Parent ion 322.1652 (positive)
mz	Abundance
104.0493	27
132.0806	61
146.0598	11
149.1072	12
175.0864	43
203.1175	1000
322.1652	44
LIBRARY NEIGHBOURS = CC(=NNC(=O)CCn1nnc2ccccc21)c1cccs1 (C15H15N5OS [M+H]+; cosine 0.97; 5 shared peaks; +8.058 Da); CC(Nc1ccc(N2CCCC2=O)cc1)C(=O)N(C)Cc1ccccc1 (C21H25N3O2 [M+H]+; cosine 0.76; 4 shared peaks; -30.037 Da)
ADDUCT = [M+H]+
NEUTRAL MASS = 321.1590
FORMULA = C18H19N5O
FRAGMENTS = 203.1175 C12H15N2O+; 175.0864 C10H11N2O+; 132.0806 C9H10N+
SMILES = CCC(=NNC(=O)CCn1nnc2ccccc21)c1ccccc1
INSTRUMENT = Orbitrap ID-X
COLLISION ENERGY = NCE 20%
